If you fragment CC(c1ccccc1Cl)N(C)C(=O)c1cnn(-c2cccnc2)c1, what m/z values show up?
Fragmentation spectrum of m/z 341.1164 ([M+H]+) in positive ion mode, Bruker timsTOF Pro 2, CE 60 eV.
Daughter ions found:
• 78.035[16]
• 79.043[45]
• 103.055[12]
• 117.046[12]
• 119.061[19]
• 121.040[19]
• 144.056[32]
• 145.040[100]
• 145.064[27]
• 146.072[23]
• 172.051[36]
• 201.077[15]
